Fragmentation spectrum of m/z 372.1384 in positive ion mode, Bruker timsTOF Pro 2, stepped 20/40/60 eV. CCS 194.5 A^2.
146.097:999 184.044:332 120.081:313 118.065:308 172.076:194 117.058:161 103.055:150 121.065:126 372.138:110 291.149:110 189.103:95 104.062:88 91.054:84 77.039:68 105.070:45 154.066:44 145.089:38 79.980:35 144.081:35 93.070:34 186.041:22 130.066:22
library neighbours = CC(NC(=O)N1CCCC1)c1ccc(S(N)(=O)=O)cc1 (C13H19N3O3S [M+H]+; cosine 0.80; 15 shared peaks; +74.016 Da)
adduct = [M+H]+
candidate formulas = C14H24F2NO6P (+0.5 ppm), C19H21N3O3S (+2.1 ppm), C16H23Cl2N5O (+8.5 ppm); 95 CHNOPSFCl formulas within 10 ppm
formula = C19H21N3O3S
diagnostic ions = 91.054 = benzyl/tropylium; 77.039 = phenyl
smiles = CCn1c(C(=O)NC(C)c2ccc(S(N)(=O)=O)cc2)cc2ccccc21
